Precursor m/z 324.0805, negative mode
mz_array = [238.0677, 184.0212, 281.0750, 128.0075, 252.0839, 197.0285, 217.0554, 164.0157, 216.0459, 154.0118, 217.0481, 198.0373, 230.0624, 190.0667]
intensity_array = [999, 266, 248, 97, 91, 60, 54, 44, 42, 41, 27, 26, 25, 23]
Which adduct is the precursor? [M-H]-
Molecular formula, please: C14H13F2N3O4
Candidate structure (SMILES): O=C(c1ccc(F)c(O)c1F)N1CCC(c2n[nH]c(=O)o2)CC1
Instrument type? Bruker timsTOF Pro 2
Collision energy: 40 eV
CCS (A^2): 179.3
